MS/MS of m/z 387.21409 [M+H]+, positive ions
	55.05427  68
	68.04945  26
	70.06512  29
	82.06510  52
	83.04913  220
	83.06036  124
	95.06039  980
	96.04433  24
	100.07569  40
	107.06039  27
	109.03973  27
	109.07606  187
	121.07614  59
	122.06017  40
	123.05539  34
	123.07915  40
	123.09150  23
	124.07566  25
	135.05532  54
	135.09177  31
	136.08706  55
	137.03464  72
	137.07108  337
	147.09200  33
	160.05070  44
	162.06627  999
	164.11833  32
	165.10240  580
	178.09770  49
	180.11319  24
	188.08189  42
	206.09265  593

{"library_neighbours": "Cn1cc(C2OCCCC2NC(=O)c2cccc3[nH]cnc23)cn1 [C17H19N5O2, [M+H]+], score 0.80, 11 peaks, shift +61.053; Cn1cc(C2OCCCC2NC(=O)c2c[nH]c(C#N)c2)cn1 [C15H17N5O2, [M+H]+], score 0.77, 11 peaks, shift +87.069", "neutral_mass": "386.2066", "candidate_formulas": "C19H26N6O3 (+0.5 ppm), C17H35ClO7 (-0.8 ppm), C11H30N8O5S (+2.1 ppm), C24H31FOS (-3.0 ppm), C17H31N4O4P (-3.8 ppm); 35 CHNOPSFCl formulas within 5 ppm", "formula": "C19H26N6O3", "rdbe": "10", "groups": "urea; pyridine; morpholine; pyrazole", "smiles": "Cn1cc(C2OCCCC2NC(=O)Nc2ccc(N3CCOCC3)nc2)cn1", "instrument": "Orbitrap ID-X", "collision_energy": "NCE 60"}
